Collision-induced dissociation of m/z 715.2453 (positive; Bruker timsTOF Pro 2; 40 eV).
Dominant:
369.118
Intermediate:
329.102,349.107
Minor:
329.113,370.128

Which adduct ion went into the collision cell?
[2M+Na]+
Anyone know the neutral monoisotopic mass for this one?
346.1275
So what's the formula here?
C14H20F2N4O2S
Best-matching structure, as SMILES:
C1CCc2nc(C(F)F)c(C(=O)NC(CCSC)C(N)=O)n2C1
